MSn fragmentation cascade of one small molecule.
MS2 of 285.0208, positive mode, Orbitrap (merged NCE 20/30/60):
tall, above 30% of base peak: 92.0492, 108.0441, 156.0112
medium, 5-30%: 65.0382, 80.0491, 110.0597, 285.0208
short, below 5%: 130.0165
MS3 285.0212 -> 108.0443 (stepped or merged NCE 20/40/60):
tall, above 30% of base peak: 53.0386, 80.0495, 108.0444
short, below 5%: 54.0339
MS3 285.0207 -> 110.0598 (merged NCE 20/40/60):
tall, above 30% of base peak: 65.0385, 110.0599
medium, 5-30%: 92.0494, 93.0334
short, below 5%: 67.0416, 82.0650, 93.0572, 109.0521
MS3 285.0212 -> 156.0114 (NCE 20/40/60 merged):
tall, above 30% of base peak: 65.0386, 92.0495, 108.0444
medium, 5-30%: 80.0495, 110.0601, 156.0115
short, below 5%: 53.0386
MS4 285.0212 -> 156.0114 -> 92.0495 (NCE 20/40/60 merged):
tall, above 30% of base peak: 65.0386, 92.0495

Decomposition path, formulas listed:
C10H10ClN4O2S+ -(C4H4ClN3)-> C6H6NO2S+ -(O2S)-> C6H6N+
adduct	[M+H]+
formula	C10H9ClN4O2S
smiles	c1(Cl)ccc(NS(=O)(=O)c2ccc(N)cc2)nn1
name	Sulfachloropyridazine
